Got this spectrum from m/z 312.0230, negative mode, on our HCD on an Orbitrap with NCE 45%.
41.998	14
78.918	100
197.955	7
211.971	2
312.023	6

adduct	[M-H]-
formula	C13H16BrNO3
diagnostic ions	78.918 = bromide, 41.998 = cyanate
smiles	O=C(NCC1(O)CCOCC1)c1cccc(Br)c1
